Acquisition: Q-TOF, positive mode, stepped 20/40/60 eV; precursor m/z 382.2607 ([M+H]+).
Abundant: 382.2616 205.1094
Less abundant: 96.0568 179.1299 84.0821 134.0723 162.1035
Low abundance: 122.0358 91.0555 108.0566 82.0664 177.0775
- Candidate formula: C22H31N5O
- Top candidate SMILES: CC(C)C(CNC(=O)N1CCC(Nc2cccnn2)CC1)Cc1ccccc1
